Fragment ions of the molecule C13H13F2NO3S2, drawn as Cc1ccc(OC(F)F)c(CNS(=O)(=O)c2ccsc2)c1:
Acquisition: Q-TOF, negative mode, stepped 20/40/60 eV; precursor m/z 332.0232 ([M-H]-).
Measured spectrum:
77.9648 <6> (NO2S-) / 82.9954 <7> / 96.9986 <3> / 98.0066 <3> / 107.0499 <8> (C7H7O-) / 107.9912 <3> / 146.9578 <14> (C4H3O2S2-) / 161.9687 <100> (C4H4NO2S2-) /
248.0196 <17> (C9H8F2NO3S-) / 282.0259 <17> (C12H12NO3S2-) / 332.0230 <44> (C13H12F2NO3S2-)
CCS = 165.5
